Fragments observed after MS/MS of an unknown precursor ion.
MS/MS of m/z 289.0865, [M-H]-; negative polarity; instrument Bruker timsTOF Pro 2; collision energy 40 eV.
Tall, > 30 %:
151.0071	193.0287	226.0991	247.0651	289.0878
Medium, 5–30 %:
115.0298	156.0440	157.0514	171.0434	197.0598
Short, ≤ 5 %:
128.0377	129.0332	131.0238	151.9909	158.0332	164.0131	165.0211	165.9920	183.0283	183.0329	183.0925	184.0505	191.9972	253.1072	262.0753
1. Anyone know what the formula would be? C14H15ClN4O
2. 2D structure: O=C(Nc1ccc(-n2cncn2)c(Cl)c1)C1CCCC1
